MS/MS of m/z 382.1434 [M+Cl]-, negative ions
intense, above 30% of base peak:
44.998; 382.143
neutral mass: 347.1746
formula: C20H21N5O
instrument: Orbitrap ID-X
collision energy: NCE 15%
